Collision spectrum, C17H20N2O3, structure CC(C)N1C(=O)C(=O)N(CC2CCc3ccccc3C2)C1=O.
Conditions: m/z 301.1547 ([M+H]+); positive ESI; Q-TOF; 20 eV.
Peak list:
85.0399 (30), 113.0354 (357), 117.0700 (34), 129.0303 (225), 129.0710 (47), 141.0714 (25), 143.0863 (887), 145.1019 (999), 155.0821 (348), 170.0987 (57), 171.0774 (735), 198.0927 (42), 241.0972 (152), 259.1104 (98), 283.1483 (32), 301.1558 (121)
